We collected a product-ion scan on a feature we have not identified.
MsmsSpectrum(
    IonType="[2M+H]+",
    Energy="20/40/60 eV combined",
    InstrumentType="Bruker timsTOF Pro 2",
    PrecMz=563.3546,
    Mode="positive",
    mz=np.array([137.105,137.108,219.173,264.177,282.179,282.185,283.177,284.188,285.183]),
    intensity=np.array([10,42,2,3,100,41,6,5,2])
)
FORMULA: C14H23N3O3
GROUPS: carboxylic acid, amide, pyrazole
SMILES: Cc1nn(C)c(C)c1C(C)C(=O)NCC(C)CC(=O)O
